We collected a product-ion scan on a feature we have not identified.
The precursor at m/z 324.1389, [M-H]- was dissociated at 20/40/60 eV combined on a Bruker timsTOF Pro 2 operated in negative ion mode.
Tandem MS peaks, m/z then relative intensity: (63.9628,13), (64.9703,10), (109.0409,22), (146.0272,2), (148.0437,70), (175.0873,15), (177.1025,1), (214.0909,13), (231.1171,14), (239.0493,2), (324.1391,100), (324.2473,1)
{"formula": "C15H23N3O3S", "smiles": "O=C(c1ccc[nH]1)N1CCCC(S(=O)(=O)NC2CCCC2)C1"}
